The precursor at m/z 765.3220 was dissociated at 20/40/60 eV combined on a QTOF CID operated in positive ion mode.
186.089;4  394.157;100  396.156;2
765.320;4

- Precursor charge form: [2M+Na]+
- Which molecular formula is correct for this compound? C20H25N3O2S
- Fragment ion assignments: 186.089 C10H13NNaO+
- Translate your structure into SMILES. CC1(C)CCc2nc(NC(=O)N3CC(O)CC3c3ccccc3)sc2C1
- Molecule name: N-(6,6-dimethyl-4,5,6,7-tetrahydro-1,3-benzothiazol-2-yl)-4-hydroxy-2-phenylpyrrolidine-1-carboxamide
